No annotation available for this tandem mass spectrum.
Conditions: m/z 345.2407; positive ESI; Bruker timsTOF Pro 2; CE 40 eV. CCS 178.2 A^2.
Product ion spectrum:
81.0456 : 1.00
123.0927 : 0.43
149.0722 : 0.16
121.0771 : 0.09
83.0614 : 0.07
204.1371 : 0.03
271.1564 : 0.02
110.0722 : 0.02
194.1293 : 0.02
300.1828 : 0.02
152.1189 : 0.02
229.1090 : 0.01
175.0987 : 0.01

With [M+H]+ as the ion type, we get M = 345.2407 - 1.0073 = 344.2334.
Within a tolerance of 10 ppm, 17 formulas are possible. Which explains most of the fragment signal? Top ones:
C15H29FN6O2 -0.5 ppm, 88%
C16H33N4O2P -2.0 ppm, 88%
C18H28N6O +2.8 ppm, 100%
C17H32N2O5 +6.7 ppm, 87%
C15H32N6OS -7.0 ppm, 87%
Fragment-based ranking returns C18H28N6O; error = +2.8 ppm, RDBE = 8.
Sub-formulas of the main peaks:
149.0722 C8H9N2O+, loss of C10H20N4
123.0927 C7H11N2+, loss of C11H18N4O
121.0771 C7H9N2+, loss of C11H20N4O
83.0614 C4H7N2+, loss of C14H22N4O
81.0456 C4H5N2+, loss of C14H24N4O
The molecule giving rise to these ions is CCN1C(=O)CC(CNCc2ccnn2C(C)C)C1c1nccn1C (C18H28N6O).
Without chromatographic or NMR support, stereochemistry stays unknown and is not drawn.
